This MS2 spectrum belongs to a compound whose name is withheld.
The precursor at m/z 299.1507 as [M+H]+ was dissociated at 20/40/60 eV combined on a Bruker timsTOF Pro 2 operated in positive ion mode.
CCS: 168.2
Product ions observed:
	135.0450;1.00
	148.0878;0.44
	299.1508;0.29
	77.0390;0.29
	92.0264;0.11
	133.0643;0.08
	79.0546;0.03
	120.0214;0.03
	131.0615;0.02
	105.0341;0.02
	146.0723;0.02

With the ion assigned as [M+H]+, the free molecule has mass 299.1507 - 1.0073 = 298.1434.
formula_candidates=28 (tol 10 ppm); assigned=C16H18N4O2; error=+1.5 ppm; rdbe=10
Main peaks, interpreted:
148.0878 C8H10N3+, loss of C8H9NO2
135.0450 C8H7O2+, loss of C8H12N4; methylenedioxybenzyl or methoxybenzoyl
79.0546 C6H7+, loss of C10H12N4O2
77.0390 C6H5+, loss of C10H14N4O2; phenyl
Fragment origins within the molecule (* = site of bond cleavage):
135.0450 *C(=O)c1ccccc1OC
79.0546 *c1ccccc1*
77.0390 *c1ccccc1*
Candidate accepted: COc1ccccc1C(=O)N1CCCC1c1ccc(N)nn1, C16H18N4O2.
